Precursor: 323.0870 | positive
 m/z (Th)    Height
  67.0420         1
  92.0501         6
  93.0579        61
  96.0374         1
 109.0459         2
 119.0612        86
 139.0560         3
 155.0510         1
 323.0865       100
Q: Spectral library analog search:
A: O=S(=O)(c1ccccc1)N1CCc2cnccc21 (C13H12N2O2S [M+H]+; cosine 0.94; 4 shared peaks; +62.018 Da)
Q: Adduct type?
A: [M+H]+
Q: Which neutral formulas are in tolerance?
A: C15H15FN2O3S (+3.0 ppm), C7H20ClFN6OS2 (-4.8 ppm), C10H13F3N6OS (-8.2 ppm), C9H16Cl2N8O (-8.3 ppm), C9H20ClFN2O5S (+9.9 ppm); 88 CHNOPSFCl formulas within 10 ppm
Q: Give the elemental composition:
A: C15H15FN2O3S
Q: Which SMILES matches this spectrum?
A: COc1ccc(S(=O)(=O)N2CCc3cnccc32)c(C)c1F
Q: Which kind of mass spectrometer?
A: Bruker timsTOF Pro 2
Q: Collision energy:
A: stepped 20/40/60 eV
Q: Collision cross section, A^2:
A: 170.9
